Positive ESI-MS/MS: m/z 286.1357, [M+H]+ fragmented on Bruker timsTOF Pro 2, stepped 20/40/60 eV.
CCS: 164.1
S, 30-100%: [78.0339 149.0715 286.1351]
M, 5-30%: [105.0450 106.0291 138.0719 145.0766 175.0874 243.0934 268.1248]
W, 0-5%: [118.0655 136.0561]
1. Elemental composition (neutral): C16H16FN3O
2. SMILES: O=C(c1ccccn1)N1CCN(c2ccc(F)cc2)CC1
